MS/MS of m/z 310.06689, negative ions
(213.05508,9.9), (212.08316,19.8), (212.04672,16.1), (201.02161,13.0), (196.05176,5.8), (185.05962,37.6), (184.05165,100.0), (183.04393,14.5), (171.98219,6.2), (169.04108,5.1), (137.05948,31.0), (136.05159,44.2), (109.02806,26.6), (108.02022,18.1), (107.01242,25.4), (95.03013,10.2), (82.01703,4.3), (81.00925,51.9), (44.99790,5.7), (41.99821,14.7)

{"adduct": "[M-H]-", "candidate_formulas": "C13H14FN3O3S (+0.6 ppm), C13H11F6NO (-1.0 ppm), C10H15F2N3O4S (-3.1 ppm); 31 CHNOPSFCl formulas within 5 ppm", "formula": "C13H14FN3O3S", "groups": "sulfonamide, benzene ring, pyrimidine, aryl fluoride", "smiles": "CCOc1ncc(NS(=O)(=O)Cc2ccccc2F)cn1", "name": "N-(2-ethoxypyrimidin-5-yl)-1-(2-fluorophenyl)methanesulfonamide", "instrument": "Orbitrap ID-X", "collision_energy": "NCE 60"}
